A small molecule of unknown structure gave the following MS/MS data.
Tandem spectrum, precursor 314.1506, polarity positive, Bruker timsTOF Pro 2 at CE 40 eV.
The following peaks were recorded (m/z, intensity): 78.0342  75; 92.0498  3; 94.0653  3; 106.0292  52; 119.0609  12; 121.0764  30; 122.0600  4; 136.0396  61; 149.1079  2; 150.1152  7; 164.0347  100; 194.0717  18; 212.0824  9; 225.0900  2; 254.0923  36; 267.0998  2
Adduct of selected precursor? [M+H]+. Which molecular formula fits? C17H19N3O3. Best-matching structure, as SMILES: CCCNc1ccccc1NC(=O)c1ccc(C(=O)OC)nc1.
